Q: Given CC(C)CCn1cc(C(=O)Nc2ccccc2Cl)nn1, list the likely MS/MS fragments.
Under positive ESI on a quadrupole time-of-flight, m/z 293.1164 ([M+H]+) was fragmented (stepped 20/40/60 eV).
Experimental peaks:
166.0980	100	C8H12N3O+
179.0376	38
98.0968	25
237.1159	25
71.0863	16	C5H11+
117.0576	12
195.0325	11
293.1171	11	C14H18ClN4O+
145.0764	10
173.0714	8
180.0295	8
152.0267	8
133.0528	7
111.0000	7	C6H4Cl+
168.0216	7
181.0533	6
230.1420	6
184.1088	6
178.0058	6
150.0112	5
CCS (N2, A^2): 169.2
